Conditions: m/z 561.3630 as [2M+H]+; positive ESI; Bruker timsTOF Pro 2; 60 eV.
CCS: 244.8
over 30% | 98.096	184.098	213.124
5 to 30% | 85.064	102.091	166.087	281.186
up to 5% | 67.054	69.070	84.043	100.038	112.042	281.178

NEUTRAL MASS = 280.1787
FORMULA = C15H24N2O3
SMILES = O=C(NCC1CCCO1)C1CC(=O)N(C2CCCC2)C1
NAME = 1-cyclopentyl-5-oxo-N-[(oxolan-2-yl)methyl]pyrrolidine-3-carboxamide
